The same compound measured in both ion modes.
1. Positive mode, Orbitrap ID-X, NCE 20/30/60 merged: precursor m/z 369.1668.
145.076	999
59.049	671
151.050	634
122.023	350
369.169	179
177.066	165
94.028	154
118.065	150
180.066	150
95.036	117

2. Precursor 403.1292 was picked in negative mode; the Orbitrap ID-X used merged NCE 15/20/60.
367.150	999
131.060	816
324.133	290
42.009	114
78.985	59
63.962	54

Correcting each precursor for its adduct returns 368.1595 from 369.1668 as [M+H]+, 368.1598 from 403.1292 as [M+Cl]-.
Formula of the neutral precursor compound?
C18H20N6O3
For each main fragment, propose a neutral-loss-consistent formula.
from the [M+H]+ precursor, 177.066 C9H9N2O2+; 151.050 C7H7N2O2+; 122.023 C6H4NO2+; 94.028 C5H4NO+; 59.049 C3H7O+
Structure, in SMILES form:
C(COC)Oc1cc(C(=O)NCc2nnnn2-c2ccc(C)cc2)ccn1
